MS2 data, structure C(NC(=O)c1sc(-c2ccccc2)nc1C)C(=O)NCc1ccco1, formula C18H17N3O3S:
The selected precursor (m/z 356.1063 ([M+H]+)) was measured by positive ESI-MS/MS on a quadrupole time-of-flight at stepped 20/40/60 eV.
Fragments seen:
MZ	rel_int
70.9950	56
81.0337	43
104.0500	257
121.0112	648
174.0379	192
176.0528	41
202.0327	837
204.0306	54
231.0592	1000
233.0572	60
259.0538	167
356.1071	557
Collision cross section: 194.8
